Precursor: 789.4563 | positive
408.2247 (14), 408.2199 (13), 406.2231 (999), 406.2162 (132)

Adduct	[2M+Na]+
Formula	C21H29N5O2
Instrument	Bruker timsTOF Pro 2
Collision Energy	20/40/60 eV combined
Ccs	273.8
